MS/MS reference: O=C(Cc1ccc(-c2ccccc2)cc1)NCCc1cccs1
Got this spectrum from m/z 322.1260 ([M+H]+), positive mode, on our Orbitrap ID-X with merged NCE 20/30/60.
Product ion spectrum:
44.9792	3
67.0539	8
95.0488	5
111.0260	100	C6H7S+
128.0525	50	C6H10NS+
167.0854	75	C13H11+
212.1070	64	C14H14NO+
322.1265	13	C20H20NOS+
